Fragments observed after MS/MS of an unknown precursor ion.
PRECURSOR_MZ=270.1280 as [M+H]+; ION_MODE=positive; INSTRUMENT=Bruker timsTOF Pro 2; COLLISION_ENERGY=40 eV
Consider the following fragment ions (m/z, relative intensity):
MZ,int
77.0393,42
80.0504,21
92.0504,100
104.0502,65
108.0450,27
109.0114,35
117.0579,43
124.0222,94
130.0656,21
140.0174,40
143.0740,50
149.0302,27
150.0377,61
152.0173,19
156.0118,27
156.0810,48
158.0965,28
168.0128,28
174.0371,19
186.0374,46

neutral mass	269.1198
precursor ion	C12H20N3O2S+
fragments	124.0222 C6H6NS+; 104.0502 C7H6N+; 92.0504 C6H6N+
diagnostic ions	77.0393 = phenyl
formula	C12H19N3O2S
rdbe	5
groups	primary amine; aniline nitrogen; sulfonamide; benzene ring; piperidine
smiles	CNS(=O)(=O)c1ccccc1N1CCC(N)CC1
